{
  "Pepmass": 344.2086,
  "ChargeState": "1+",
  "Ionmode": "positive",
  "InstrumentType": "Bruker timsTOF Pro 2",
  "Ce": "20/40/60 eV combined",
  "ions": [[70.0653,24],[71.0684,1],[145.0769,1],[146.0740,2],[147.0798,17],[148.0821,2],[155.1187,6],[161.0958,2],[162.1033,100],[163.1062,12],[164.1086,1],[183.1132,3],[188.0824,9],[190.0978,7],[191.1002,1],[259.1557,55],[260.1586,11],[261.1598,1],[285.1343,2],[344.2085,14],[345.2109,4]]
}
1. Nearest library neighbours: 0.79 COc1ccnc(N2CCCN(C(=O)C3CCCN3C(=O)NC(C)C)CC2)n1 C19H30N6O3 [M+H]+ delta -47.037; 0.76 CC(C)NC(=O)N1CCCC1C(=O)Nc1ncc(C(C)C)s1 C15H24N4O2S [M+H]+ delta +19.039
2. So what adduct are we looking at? [M+H]+
3. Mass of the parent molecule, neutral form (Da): 343.2008
4. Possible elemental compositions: C10H27ClFN9O (+0.6 ppm), C18H25N5O2 (+1.5 ppm), C15H26FN5O3 (-1.9 ppm), C14H30FNO7 (+2.0 ppm), C15H29ClF3N3 (+3.2 ppm); 29 CHNOPSFCl formulas within 10 ppm
5. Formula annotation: C18H25N5O2
6. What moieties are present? amide; urea; benzene ring; pyrrolidine; imidazole
7. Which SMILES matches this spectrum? Cc1nc2cc(NC(=O)C3CCCN3C(=O)NC(C)C)ccc2n1C
8. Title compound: (2S)-N2-(1,2-dimethyl-1H-1,3-benzodiazol-5-yl)-N1-(propan-2-yl)pyrrolidine-1,2-dicarboxamide
